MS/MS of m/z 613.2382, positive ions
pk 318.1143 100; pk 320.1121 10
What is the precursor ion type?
[2M+Na]+
Formula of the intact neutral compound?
C15H21NO3S
Instrument:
Bruker timsTOF Pro 2
Energy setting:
40 eV
Collision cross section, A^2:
245.3
